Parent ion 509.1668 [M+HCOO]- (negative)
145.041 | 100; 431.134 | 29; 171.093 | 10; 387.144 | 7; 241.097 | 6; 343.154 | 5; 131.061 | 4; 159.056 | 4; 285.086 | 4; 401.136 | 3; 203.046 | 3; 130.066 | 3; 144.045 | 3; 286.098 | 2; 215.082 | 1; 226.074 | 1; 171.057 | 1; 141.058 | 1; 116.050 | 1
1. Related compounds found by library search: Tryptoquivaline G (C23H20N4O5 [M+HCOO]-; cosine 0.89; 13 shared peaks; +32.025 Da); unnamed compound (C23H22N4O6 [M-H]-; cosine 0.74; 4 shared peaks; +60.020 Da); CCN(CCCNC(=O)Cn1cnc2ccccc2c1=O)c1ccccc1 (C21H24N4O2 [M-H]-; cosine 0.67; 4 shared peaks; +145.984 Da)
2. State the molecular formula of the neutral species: C24H24N4O6
3. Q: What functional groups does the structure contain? ester; lactam; alcohol; methoxy; benzene ring; pyrimidine
4. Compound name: Tryptoquivaline R
5. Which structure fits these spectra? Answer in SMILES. COC(=O)C(CC1(O)c2ccccc2N2C(=O)C(C)(C)N(O)C21)n1cnc2ccccc2c1=O
6. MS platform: Orbitrap ID-X
7. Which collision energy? NCE 15/20/60 merged
